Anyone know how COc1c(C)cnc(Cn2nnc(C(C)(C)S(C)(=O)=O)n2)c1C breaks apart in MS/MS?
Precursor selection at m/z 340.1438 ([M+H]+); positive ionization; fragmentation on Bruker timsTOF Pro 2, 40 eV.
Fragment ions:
medium [5-30%] at m/z 121.0890 [C8H11N+] / 150.0916 [C9H12NO+] / 190.1224 / 191.1186 / 204.1386 / 217.1335 / 218.1291 / 232.1451 / 233.1526.
tall [>30%] at m/z 136.0759 [C8H10NO+] / 151.0990 / 165.1025.
